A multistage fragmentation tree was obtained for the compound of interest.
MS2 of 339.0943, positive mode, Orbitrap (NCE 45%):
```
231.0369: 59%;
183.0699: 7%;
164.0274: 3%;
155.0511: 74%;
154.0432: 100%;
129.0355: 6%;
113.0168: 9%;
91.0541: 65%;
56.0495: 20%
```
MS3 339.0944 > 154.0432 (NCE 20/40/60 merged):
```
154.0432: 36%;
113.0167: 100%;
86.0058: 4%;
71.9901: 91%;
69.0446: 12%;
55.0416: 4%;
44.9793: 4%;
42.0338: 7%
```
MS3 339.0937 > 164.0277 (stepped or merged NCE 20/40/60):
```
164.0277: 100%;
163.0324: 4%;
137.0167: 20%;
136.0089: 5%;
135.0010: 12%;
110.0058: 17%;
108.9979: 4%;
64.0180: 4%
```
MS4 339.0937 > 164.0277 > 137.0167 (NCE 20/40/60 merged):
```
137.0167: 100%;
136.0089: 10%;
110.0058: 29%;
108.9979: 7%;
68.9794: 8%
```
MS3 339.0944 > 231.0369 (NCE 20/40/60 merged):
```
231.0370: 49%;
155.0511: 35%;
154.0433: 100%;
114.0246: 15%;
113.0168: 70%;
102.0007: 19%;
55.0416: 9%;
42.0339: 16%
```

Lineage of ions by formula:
C14H19N4O2S2+ -(C8H11NO2S)-> C6H8N3S+
C14H19N4O2S2+ -(C7H13NO2S)-> C7H6N3S+ -(CHN)-> C6H5N2S+
C14H19N4O2S2+ -(C7H8O)-> C7H11N4OS2+
Ionized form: [M+H]+
Best-fit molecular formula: C14H18N4O2S2
Translate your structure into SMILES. Cc1nsc(N(C)C2CN(S(=O)(=O)Cc3ccccc3)C2)n1
